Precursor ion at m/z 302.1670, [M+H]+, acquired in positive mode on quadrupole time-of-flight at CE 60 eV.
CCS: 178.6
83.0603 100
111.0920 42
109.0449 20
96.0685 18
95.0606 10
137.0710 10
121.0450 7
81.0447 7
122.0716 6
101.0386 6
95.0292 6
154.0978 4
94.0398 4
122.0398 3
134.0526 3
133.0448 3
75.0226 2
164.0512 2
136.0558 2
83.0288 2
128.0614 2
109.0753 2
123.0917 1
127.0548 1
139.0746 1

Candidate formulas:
C17H20FN3O (+2.3 ppm), C16H25ClFNO (-3.8 ppm), C9H24FN5O3S (+4.4 ppm), C11H22F3N3O3 (-5.3 ppm), C12H23N5O2S (+8.2 ppm); 20 CHNOPSFCl formulas within 10 ppm
Neutral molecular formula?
C17H20FN3O
Fragment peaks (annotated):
111.0920 C6H11N2+; 109.0449 C7H6F+; 96.0685 C5H8N2+; 95.0606 C5H7N2+; 83.0603 C4H7N2+
Structure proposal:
CCc1cc(C(=O)NC2(c3cccc(F)c3)CCC2)n(C)n1
